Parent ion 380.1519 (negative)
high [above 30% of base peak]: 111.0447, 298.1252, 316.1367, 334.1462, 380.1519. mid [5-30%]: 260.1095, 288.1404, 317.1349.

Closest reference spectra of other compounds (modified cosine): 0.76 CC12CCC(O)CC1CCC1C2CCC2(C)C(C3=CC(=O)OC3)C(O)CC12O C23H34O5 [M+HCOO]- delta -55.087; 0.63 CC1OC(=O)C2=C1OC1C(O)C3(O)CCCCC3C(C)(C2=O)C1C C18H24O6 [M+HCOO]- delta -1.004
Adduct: [M+HCOO]-
Which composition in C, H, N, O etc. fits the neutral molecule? C18H22FNO4
Enter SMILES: O=C(NC1CCC(c2cccc(F)c2)C1)C1=CC(O)C(O)C(O)C1
Instrument: Bruker timsTOF Pro 2
CE: 20 eV
CCS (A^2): 190.6
